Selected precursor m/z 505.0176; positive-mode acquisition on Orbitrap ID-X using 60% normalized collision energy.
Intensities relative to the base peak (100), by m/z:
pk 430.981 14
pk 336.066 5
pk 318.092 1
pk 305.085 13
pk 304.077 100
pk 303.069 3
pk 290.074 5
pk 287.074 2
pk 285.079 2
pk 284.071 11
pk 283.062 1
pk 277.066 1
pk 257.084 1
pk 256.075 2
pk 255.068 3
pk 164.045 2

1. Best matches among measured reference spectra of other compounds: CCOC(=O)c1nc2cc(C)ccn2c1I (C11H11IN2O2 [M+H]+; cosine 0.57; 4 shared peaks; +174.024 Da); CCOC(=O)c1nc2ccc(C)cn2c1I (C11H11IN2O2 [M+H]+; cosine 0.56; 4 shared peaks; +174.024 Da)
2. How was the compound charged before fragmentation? [M+H]+
3. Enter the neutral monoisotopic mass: 504.0106
4. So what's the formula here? C17H15F2IN4O4
5. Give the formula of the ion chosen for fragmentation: C17H16F2IN4O4+
6. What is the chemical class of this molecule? Pyrido2,3-dpyrimidines
7. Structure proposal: Cn1c(=O)c(F)c(Nc2ccc(I)cc2F)c2c(=O)n(CC(O)CO)cnc21
